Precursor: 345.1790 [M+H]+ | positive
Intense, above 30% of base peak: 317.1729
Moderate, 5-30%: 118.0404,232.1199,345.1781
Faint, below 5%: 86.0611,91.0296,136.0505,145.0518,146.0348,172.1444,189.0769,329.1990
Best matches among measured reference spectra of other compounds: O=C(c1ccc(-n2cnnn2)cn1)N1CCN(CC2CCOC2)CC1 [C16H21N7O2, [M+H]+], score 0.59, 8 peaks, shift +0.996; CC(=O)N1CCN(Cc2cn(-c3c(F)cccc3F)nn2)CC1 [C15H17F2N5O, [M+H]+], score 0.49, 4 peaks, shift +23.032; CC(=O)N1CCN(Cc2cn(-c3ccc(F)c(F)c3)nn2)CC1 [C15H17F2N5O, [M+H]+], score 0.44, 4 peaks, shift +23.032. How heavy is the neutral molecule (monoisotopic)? 344.1709. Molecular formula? C15H20N8O2. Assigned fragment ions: 91.0296 C5H3N2+. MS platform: Bruker timsTOF Pro 2. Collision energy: 20/40/60 eV combined. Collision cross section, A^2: 181.1.
